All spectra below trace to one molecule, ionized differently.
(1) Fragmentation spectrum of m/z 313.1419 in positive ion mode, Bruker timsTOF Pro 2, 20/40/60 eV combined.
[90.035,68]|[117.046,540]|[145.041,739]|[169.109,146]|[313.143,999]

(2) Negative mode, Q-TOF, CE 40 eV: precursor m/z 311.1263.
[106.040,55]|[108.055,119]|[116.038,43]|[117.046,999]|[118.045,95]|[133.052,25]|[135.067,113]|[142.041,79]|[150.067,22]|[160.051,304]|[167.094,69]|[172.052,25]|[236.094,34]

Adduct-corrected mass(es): 312.1346 from 313.1419 as [M+H]+, 312.1336 from 311.1263 as [M-H]-.
1. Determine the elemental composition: C15H16N6O2
2. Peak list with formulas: from the [M-H]- precursor, 160.051 C8H6N3O-; 142.041 C8H4N3-; 135.067 C6H7N4-; 117.046 C7H5N2-; 108.055 C5H6N3-
3. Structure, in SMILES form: c1n[nH]c(C2CC(OC)CN2C(=O)c2cc3cnccc3[nH]2)n1
4. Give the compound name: 5-[(2S,4R)-4-methoxy-1-{1H-pyrrolo[3,2-c]pyridine-2-carbonyl}pyrrolidin-2-yl]-1H-1,2,4-triazole
